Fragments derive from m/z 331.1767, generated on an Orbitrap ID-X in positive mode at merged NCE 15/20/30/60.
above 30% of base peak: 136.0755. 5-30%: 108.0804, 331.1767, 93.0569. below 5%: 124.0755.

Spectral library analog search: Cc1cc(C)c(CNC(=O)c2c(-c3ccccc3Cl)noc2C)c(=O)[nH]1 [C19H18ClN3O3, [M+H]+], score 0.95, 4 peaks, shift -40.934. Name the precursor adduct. [M+H]+. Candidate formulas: C17H22N4O3 (+0.7 ppm), C15H24F2N4S (+1.4 ppm), C14H23FN4O4 (-2.8 ppm); 21 CHNOPSFCl formulas within 5 ppm. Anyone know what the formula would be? C17H22N4O3. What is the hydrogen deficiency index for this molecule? 9. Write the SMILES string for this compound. Cc1cc(C)c(CNC(=O)c2n[nH]c3c2CC(C)OC3C)c(=O)[nH]1.
